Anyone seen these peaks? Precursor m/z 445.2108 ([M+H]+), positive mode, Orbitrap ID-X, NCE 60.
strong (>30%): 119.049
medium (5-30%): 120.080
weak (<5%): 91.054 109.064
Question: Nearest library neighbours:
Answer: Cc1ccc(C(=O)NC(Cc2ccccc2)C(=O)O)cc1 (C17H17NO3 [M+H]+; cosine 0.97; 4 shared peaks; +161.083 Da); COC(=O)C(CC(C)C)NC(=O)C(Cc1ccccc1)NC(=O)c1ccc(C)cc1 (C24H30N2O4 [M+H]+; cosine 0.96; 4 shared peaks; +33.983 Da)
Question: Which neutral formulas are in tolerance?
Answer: C14H33ClN8O4S (+0.3 ppm), C20H33FN4O2S2 (+1.4 ppm), C18H35F2N2O4PS (+2.7 ppm), C27H28N2O4 (-3.1 ppm), C16H33FN4O7S (-4.2 ppm); 80 CHNOPSFCl formulas within 5 ppm
Question: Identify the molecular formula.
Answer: C27H28N2O4
Question: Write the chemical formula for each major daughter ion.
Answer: 120.080 C8H10N+; 119.049 C8H7O+; 91.054 C7H7+
Question: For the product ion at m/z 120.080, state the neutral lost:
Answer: C19H19NO4
Question: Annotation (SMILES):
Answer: COC(=O)C(Cc1ccccc1)NC(=O)C(Cc1ccccc1)NC(=O)c1ccc(C)cc1
